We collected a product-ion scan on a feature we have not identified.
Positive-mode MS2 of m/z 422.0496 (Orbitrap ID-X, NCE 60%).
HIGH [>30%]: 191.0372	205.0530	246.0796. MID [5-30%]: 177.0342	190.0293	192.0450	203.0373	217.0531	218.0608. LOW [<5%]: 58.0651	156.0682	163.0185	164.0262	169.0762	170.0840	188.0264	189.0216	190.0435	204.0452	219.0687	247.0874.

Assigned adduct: [M+H]+. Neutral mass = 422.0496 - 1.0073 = 421.0423 Da.
Mass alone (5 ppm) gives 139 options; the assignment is C19H17Cl2N3O2S, error +1.1 ppm, RDBE 12.
Proposed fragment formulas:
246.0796 C13H13ClN3+, loss of C6H5ClO2S
219.0687 C12H12ClN2+, loss of C7H6ClNO2S
217.0531 C12H10ClN2+, loss of C7H8ClNO2S
205.0530 C11H10ClN2+, loss of C8H8ClNO2S
203.0373 C11H8ClN2+, loss of C8H10ClNO2S
191.0372 C10H8ClN2+, loss of C9H10ClNO2S
164.0262 C9H7ClN+, loss of C10H11ClN2O2S
The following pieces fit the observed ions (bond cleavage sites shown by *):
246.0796 *N1CCN(c2ccnc3cc(Cl)ccc23)CC1
164.0262 *c1ccnc2cc(Cl)ccc12
Formula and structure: C19H17Cl2N3O2S; O=S(=O)(c1ccc(Cl)cc1)N1CCN(c2ccnc3cc(Cl)ccc23)CC1
Structural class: Piperazines
